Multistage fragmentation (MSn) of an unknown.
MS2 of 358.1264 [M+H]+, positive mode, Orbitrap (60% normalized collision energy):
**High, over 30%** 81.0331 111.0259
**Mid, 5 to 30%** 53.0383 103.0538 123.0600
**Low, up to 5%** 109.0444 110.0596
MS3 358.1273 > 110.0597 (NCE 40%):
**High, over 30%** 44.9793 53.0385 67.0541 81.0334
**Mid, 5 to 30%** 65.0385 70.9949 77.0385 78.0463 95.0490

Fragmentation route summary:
C20H21FNO2S+ -(C14H13FOS)-> C6H8NO+
1. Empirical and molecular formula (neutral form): C20H20FNO2S
2. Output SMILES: s1cccc1CCN(Cc1ccoc1)C(=O)CCc1ccccc1F
